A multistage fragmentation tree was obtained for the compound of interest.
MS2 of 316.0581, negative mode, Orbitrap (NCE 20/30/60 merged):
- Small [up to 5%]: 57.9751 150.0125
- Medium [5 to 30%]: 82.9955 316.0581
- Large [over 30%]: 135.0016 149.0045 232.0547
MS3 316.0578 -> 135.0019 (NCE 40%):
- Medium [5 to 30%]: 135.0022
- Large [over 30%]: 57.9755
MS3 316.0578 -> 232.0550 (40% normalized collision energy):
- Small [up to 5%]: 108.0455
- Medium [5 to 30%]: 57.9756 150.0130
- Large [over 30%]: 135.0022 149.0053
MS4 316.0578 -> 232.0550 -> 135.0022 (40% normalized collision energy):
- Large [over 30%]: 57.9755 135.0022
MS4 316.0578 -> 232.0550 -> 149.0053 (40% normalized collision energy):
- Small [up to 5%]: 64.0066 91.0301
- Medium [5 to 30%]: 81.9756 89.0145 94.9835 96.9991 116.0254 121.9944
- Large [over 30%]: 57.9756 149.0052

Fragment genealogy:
C15H14N3OS2- -(C9H11NOS)-> C6H3N2S-
C15H14N3OS2- -(C4H4S)-> C11H10N3OS- -(C5H7NO)-> C6H3N2S-
C15H14N3OS2- -(C4H4S)-> C11H10N3OS- -(C5H7O)-> C6H3N3S-
Q: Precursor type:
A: [M-H]-
Q: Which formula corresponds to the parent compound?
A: C15H15N3OS2
Q: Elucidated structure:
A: OC(CNc1nc2cnccc2s1)(c1cccs1)C1CC1
Q: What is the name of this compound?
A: 1-cyclopropyl-2-({[1,3]thiazolo[4,5-c]pyridin-2-yl}amino)-1-(thiophen-2-yl)ethan-1-ol
